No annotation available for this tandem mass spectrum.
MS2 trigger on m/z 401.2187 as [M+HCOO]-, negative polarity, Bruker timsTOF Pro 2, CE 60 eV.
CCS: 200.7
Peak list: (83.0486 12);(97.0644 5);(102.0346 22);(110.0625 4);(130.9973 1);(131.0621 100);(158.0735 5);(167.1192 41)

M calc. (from [M+HCOO]-): 401.2187 - 44.9982 = 356.2205 Da
Of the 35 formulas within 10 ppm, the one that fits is C20H28N4O2 (-2.0 ppm, RDBE 9).
Product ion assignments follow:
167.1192 C9H15N2O-, loss of C12H14N2O3
131.0621 C8H7N2-, loss of C13H22N2O4
102.0346 C7H4N-, loss of C14H25N3O4
97.0644 C6H9O-, loss of C15H20N4O3
83.0486 C5H7O-, loss of C16H22N4O3
Best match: N-[2-(1-methyl-1H-1,3-benzodiazol-2-yl)propan-2-yl]-1-propanoylpiperidine-3-carboxamide (C20H28N4O2), SMILES CCC(=O)N1CCCC(C(=O)NC(C)(C)c2nc3ccccc3n2C)C1
